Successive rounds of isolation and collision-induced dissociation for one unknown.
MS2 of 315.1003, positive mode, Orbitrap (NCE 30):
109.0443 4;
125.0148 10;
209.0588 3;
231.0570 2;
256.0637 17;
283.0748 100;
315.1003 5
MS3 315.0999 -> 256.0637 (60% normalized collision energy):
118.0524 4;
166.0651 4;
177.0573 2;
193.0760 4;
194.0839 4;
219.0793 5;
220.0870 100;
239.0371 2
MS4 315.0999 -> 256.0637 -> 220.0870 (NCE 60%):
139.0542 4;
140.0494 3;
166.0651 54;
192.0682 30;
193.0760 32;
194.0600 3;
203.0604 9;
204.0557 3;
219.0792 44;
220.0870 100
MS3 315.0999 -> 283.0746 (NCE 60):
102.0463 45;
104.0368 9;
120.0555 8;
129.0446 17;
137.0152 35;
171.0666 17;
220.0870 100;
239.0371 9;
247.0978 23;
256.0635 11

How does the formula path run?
C16H16ClN4O+ -(CH4O)-> C15H12ClN4+
What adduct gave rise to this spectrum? [M+H]+
Top-ranked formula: C16H15ClN4O
Canonical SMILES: C(Nc1ncnc2ncccc12)C(OC)c1ccccc1Cl
